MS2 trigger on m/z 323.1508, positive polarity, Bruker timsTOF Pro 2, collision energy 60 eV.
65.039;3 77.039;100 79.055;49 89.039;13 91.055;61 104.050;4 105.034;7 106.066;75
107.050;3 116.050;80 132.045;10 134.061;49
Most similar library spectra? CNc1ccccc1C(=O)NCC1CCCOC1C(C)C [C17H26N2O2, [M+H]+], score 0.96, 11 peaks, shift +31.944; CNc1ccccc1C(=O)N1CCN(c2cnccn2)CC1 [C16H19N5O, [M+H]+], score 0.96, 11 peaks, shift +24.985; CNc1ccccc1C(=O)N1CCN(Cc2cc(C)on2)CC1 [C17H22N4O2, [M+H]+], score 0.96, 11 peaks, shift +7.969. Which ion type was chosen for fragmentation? [M+H]+. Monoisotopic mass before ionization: 322.1430. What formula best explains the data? C18H18N4O2. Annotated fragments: 116.050 C8H6N+, 106.066 C7H8N+, 91.055 C7H7+, 79.055 C6H7+, 77.039 C6H5+. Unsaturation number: 12. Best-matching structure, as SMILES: CNc1ccccc1C(=O)N1CCC(Oc2ccc(C#N)cn2)C1.
